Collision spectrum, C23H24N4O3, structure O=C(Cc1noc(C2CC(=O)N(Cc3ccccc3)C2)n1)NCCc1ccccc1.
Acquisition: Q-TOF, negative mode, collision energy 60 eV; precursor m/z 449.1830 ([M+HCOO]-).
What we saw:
MAJOR [30-100%]: [98.036 [C3H4N3O-]; 109.017]
MODERATE [5-30%]: [80.052 [C5H6N-]; 81.023; 98.025; 102.035 [C7H4N-]; 107.026 [C5H3N2O-]; 123.055; 124.028 [C5H4N2O2-]; 165.056; 200.075; 256.107]
CCS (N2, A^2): 207.7
